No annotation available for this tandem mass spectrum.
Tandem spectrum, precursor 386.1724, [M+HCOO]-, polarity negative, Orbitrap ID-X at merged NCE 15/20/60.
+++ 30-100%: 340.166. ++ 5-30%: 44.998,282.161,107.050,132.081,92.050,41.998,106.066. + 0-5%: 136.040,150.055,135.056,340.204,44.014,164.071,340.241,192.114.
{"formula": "C19H23N3O3", "smiles": "Cc1cccc(OCC(=O)NCCCNC(=O)c2ccc(C)nc2)c1"}
